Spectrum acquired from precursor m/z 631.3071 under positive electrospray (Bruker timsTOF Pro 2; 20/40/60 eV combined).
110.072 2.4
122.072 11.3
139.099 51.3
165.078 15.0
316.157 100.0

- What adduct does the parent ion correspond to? [2M+H]+
- Formula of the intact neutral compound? C16H18FN5O
- Precursor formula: C32H37F2N10O2+
- Which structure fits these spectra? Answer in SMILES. O=C(NCc1nnc2n1CCC2)NC1(c2cccc(F)c2)CC1
- What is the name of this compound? 3-[1-(3-fluorophenyl)cyclopropyl]-1-({5H,6H,7H-pyrrolo[2,1-c][1,2,4]triazol-3-yl}methyl)urea
